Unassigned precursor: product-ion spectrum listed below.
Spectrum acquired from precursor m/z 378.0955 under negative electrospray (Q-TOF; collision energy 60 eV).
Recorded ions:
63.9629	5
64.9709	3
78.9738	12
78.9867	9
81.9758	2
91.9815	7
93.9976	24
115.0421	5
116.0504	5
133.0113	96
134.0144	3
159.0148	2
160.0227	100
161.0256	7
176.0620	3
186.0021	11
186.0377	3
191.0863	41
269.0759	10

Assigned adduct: [M-H]-. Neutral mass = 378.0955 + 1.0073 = 379.1028 Da.
Within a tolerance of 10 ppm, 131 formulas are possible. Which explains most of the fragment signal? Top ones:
C17H21N3O3S2 +0.9 ppm, 100%
C13H17F3N5O3P +1.8 ppm, 97%
C14H22FN3O4S2 -2.1 ppm, 97%
C12H16F3N7O2S -2.8 ppm, 100%
Parsimony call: C17H21N3O3S2 (+0.9 ppm, RDBE 9) beats C12H16F3N7O2S, which covers the fragments equally but needs more heteroatom kinds.
Major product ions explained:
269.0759 C15H13N2OS-, loss of C2H7NO2S
186.0021 C10H4NOS-, loss of C7H16N2O2S
160.0227 C9H6NS-, loss of C8H14N2O3S
93.9976 CH4NO2S-, loss of C16H16N2OS
91.9815 CH2NO2S-, loss of C16H18N2OS
78.9867 CH3O2S-, loss of C16H17N3OS
78.9738 HNO2S-, loss of C17H19N2OS
Pretty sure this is CS(=O)(=O)NCC1CCCN(C(=O)c2ncsc2-c2ccccc2)C1 - formula checks out as C17H21N3O3S2.
